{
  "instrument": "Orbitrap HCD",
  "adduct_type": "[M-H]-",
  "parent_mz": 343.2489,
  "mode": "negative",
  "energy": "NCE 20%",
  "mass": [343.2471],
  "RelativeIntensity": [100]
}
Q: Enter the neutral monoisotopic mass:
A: 344.2563
Q: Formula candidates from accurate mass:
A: C19H36O5 (-0.3 ppm), C15H32F4N4 (-0.4 ppm), C20H40S2 (-2.8 ppm), C20H37FOS (+3.7 ppm), C20H32N4O (-4.2 ppm); 7 CHNOPSFCl formulas within 5 ppm
Q: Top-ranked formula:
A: C19H36O5
